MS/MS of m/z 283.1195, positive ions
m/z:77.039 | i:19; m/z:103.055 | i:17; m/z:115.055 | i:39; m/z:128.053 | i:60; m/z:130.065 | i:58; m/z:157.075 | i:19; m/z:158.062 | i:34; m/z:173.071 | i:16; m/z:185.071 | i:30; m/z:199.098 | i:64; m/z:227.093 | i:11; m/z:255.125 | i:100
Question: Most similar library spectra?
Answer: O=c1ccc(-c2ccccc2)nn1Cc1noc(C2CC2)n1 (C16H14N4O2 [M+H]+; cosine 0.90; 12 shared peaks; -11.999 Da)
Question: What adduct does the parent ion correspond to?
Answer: [M+H]+
Question: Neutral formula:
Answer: C15H14N4O2
Question: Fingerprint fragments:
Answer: 77.039 = phenyl
Question: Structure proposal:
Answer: CCc1nc(Cn2nc(-c3ccccc3)ccc2=O)no1
Question: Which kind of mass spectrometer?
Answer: Bruker timsTOF Pro 2
Question: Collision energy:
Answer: 20/40/60 eV combined
Question: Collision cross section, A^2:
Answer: 165.0
